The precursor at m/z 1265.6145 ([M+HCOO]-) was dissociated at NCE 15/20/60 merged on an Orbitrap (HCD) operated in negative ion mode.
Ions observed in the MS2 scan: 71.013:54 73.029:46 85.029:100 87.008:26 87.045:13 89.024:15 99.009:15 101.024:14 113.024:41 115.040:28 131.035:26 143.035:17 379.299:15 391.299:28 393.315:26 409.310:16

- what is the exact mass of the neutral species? 1220.6190
- Label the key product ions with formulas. 115.040 C5H7O3-; 113.024 C5H5O3-; 85.029 C4H5O2-; 73.029 C3H5O2-; 71.013 C3H3O2-
- m/z 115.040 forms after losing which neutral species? C55H90O25
- Any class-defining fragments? 113.024 = hexuronic-acid or hexose ring fragment
- What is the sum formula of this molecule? C59H96O26
- Unsaturation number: 12
- Biosynthetic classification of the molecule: Terpenoids > Triterpenoids
- SMILES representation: CC1OC(OC2C(O)COC(OC3C(C)OC(OC4C(OC(=O)C56CCC(C)(C)CC5C5=CCC7C8(C)CC(O)C(OC9OC(C)C(O)C(O)C9O)C(C)(CO)C8CCC7(C)C5(C)CC6O)OC(C)C(O)C4O)C(O)C3O)C2O)C(O)C(O)C1O
